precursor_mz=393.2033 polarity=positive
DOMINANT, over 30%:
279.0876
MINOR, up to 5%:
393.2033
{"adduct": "[M+H]+", "candidate_formulas": "C21H24N6O2 (-0.1 ppm), C20H34ClFO2S (+2.1 ppm), C12H30ClFN6O5 (+2.5 ppm), C11H30FN6O6P (+3.0 ppm), C23H33ClOS (+5.0 ppm); 44 CHNOPSFCl formulas within 5 ppm", "formula": "C21H24N6O2", "groups": "amide; tertiary amine; benzene ring; piperazine; pyrimidine", "smiles": "CCN1CCN(C(=O)c2ccc(NC(=O)c3nc(C)nc4[nH]ccc34)cc2)CC1", "instrument": "Orbitrap ID-X", "collision_energy": "NCE 20%"}
